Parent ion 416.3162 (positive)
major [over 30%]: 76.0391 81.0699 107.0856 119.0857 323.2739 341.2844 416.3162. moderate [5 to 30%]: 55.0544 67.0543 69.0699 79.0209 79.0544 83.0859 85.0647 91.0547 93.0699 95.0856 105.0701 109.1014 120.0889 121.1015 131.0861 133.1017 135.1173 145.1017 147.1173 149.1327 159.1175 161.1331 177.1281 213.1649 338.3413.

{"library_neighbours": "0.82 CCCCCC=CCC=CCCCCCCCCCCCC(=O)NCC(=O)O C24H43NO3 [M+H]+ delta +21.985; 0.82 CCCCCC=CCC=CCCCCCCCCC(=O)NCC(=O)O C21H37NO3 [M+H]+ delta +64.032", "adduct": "[M+H-H2O]+", "candidate_formulas": "C26H43NO4 (+0.6 ppm), C19H43N7O2S (-0.9 ppm), C23H44FNO5 (-2.0 ppm), C20H44N5O3P (+3.0 ppm); 11 CHNOPSFCl formulas within 5 ppm", "formula": "C26H43NO4", "fragments": "341.2844 C24H37O+; 323.2739 C24H35+; 119.0857 C9H11+; 107.0856 C8H11+; 95.0856 C7H11+; 93.0699 C7H9+; 81.0699 C6H9+; 76.0391 C2H6NO2+", "class": "Lipids and lipid-like molecules / Steroids and steroid derivatives", "np_class": "Terpenoids; Steroids", "groups": "carboxylic acid; amide; alcohol; steroid-type tetracycle", "smiles": "CC(CCC(=O)NCC(=O)O)C1CCC2C3CCC4CC(O)CCC4(C)C3CCC12C", "name": "Glycolithocholic acid", "main_genus": "Homo", "instrument": "Orbitrap ID-X", "collision_energy": "stepped or merged NCE 20/30/60"}
